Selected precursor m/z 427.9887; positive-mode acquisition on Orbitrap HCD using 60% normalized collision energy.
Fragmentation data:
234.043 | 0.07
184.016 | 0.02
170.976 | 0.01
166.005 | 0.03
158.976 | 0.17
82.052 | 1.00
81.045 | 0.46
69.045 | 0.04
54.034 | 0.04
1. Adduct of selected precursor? [M+H]+
2. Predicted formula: C18H13Cl4N3O
3. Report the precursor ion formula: C18H14Cl4N3O+
4. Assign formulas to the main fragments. 234.043 C11H9ClN3O+; 166.005 C8H5ClNO+; 158.976 C7H5Cl2+; 82.052 C4H6N2+; 81.045 C4H5N2+; 69.045 C3H5N2+
5. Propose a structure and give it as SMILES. Clc1ccc(CON=C(Cn2ccnc2)c2ccc(Cl)cc2Cl)c(Cl)c1
6. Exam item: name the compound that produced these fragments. oxiconazole
